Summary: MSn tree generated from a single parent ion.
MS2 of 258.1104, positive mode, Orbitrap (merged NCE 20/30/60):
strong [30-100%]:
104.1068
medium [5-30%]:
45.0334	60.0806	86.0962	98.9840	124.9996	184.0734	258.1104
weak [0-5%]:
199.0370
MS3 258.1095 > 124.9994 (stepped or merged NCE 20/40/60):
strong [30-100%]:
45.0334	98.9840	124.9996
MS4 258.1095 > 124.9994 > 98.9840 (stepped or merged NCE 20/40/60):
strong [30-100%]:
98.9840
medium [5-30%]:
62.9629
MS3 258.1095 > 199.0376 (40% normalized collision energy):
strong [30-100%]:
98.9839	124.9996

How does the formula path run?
C8H21NO6P+ -(C6H15NO2)-> C2H6O4P+ -(C2H2)-> H4O4P+
C8H21NO6P+ -(C3H9N)-> C5H12O6P+
ADDUCT	[M]+
FORMULA	C8H21NO6P+
SMILES	C[N+](C)(C)CCOP(=O)(O)OCC(O)CO
NAME	Choline Alfoscerate
